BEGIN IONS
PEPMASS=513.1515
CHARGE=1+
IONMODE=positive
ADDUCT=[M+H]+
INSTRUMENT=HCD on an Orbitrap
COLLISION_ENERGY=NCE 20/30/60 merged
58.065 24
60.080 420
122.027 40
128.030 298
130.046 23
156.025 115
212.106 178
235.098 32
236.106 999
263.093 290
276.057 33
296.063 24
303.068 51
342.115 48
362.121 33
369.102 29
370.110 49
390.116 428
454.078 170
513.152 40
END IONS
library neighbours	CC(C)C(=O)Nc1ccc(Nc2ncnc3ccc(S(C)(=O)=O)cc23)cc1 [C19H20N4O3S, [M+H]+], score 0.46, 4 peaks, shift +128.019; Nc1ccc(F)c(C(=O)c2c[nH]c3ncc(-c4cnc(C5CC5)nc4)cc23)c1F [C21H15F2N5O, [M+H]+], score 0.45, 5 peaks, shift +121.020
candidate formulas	C24H22F2N6O3S (0.0 ppm), C18H36Cl2FN2O5PS (-0.3 ppm), C20H21N10O5P (+1.6 ppm), C15H28ClF3N6O6S (+2.1 ppm), C16H27ClF2N10OS2 (-4.9 ppm); 251 CHNOPSFCl formulas within 5 ppm
formula	C24H22F2N6O3S
rdbe	16
class	Carbonyl compounds
groups	ketone, aniline nitrogen, sulfonamide, benzene ring, pyridine, pyrimidine, aryl fluoride
smiles	CCN(C)S(=O)(=O)Nc1ccc(F)c(C(=O)c2c[nH]c3ncc(-c4cnc(C5CC5)nc4)cc23)c1F
